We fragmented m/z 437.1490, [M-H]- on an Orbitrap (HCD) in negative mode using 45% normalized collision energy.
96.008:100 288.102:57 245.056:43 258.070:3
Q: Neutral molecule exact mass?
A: 438.1580
Q: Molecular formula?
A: C27H22N2O4
Q: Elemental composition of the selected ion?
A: C27H21N2O4-
Q: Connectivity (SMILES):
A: c1cc(OC)ccc1C(=O)NN1C(=O)C2C3c4ccccc4C(C)(c4ccccc43)C2C1=O
